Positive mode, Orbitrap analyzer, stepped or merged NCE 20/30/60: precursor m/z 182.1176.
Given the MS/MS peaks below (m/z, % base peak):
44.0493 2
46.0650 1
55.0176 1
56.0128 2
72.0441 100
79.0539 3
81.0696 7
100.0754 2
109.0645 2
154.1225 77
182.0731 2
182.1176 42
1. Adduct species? [M+H-H2O]+
2. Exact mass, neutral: 199.1208
3. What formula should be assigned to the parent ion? C10H16NO2+
4. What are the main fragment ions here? 154.1225 C9H16NO+; 81.0696 C6H9+; 72.0441 C3H6NO+
5. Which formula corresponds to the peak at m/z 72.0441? C3H6NO+
6. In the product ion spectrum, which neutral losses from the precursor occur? CO (carbon monoxide) to 154.1225
7. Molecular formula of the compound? C10H17NO3
8. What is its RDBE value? 3
9. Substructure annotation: carboxylic acid, amide
10. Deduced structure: CN(C)C(=O)C1CCC(C(=O)O)CC1
11. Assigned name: 4-(dimethylcarbamoyl)cyclohexane-1-carboxylic acid
